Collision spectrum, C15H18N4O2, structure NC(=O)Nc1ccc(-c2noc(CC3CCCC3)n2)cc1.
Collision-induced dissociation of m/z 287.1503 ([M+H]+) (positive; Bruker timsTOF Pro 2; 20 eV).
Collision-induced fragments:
**s, above 30% of base peak** 177.0776
**m, 5-30%** 160.0510 111.0809 83.0859
**w, below 5%** 287.1497 134.0718
